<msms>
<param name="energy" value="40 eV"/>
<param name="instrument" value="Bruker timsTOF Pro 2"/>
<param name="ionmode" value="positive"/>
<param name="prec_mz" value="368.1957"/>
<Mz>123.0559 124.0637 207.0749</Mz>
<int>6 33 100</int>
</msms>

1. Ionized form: [M+H]+
2. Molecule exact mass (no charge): 367.1871
3. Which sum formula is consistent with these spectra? C19H24F3N3O
4. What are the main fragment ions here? 207.0749 C8H10F3N2O+; 124.0637 C6H8N2O+; 123.0559 C6H7N2O+
5. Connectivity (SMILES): Cc1nn(C)c(OCC(F)(F)F)c1CN1CCC(Cc2ccccc2)C1
6. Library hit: 4-[(3-benzylpyrrolidin-1-yl)methyl]-1,3-dimethyl-5-(2,2,2-trifluoroethoxy)-1H-pyrazole
